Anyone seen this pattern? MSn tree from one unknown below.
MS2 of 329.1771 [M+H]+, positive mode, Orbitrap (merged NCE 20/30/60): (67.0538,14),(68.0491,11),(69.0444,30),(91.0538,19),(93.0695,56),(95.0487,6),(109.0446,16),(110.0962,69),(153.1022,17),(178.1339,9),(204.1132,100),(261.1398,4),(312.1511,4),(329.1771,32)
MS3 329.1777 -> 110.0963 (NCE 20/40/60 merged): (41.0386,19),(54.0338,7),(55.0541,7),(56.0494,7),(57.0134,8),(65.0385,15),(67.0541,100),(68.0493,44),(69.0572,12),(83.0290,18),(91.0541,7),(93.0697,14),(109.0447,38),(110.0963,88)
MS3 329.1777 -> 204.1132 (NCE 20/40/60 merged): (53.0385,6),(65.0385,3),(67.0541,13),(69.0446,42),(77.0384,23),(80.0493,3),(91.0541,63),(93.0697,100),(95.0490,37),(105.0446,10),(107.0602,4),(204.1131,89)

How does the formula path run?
C18H22FN4O+ -(C11H10FN3O)-> C7H12N+
C18H22FN4O+ -(C7H8FN)-> C11H14N3O+
1. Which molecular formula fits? C18H21FN4O
2. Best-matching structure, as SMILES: O=C(NCc1ccc(F)cc1)N1C2CCC1CC(n1cccn1)C2
